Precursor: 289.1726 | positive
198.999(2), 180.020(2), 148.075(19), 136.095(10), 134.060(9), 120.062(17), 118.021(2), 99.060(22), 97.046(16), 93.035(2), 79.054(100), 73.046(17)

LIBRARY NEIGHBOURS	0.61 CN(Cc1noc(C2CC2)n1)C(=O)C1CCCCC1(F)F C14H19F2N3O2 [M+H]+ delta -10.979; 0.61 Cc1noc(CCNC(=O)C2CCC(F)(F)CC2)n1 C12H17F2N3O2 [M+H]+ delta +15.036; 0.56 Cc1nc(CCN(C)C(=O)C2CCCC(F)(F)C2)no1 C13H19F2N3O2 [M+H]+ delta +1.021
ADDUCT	[M+H-H2O]+
CANDIDATE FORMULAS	C14H24F2N2O3 (+1.3 ppm), C10H23FN8S (+2.8 ppm), C17H23FN2O2 (+5.0 ppm), C15H31O2PS (-7.7 ppm), C20H22N2O (+8.7 ppm); 19 CHNOPSFCl formulas within 10 ppm
FORMULA	C14H24F2N2O3
GROUPS	alcohol; urea; piperidine
SMILES	O=C(NCCC1(O)CCOCC1)N1CCC(C(F)F)CC1
INSTRUMENT	Bruker timsTOF Pro 2
COLLISION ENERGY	60 eV
CCS	163.2
